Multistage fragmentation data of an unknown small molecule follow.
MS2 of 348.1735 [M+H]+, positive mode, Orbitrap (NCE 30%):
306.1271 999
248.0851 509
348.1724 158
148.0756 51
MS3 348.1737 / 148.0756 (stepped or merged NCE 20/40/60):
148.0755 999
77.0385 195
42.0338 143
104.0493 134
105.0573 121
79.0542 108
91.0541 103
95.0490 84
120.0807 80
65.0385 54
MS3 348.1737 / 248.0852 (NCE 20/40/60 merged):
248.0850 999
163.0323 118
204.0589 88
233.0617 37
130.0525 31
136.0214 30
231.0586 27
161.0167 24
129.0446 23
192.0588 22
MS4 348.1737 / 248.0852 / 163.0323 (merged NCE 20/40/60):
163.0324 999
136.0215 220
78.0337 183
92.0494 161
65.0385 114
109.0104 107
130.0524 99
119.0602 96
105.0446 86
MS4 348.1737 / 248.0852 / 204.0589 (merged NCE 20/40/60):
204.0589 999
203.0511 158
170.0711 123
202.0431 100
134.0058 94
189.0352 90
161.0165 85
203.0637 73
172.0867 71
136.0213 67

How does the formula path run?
C18H26N3O2S+, minus C6H12O gives C12H14N3OS+, minus C2H4O gives C10H10N3S+
formula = C18H25N3O2S
smiles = CC(C)Sc1nc(N2CCOCC2)c2c(c1C#N)CC(C)(C)OC2
